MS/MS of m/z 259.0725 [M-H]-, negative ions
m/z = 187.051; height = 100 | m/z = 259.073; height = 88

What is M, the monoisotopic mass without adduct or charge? 260.0797. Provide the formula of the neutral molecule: C13H12N2O4. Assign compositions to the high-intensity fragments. 187.051 C10H7N2O2-. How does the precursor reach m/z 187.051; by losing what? C3H4O2. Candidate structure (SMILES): O=C(O)CCNC(=O)c1coc(-c2ccccc2)n1. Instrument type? Bruker timsTOF Pro 2. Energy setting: 20 eV. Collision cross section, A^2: 172.0.
